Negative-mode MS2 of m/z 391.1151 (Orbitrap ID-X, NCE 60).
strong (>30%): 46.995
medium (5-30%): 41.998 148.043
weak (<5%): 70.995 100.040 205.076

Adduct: [M-H]-
Candidate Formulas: C19H24N2O3S2 (-1.2 ppm), C14H27F2O6PS (-2.6 ppm), C14H24F3O7P (+3.1 ppm), C13H30Cl2N4OS2 (-3.7 ppm); 78 CHNOPSFCl formulas within 5 ppm
Formula: C19H24N2O3S2
Precursor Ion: C19H23N2O3S2-
Fragments: 46.995 CH3S-, 41.998 CNO-
Diagnostic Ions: 41.998 = cyanate
Rdbe: 9
Smiles: CSCCC(NC(=O)Cc1csc(-c2ccc(C(C)C)cc2)n1)C(=O)O
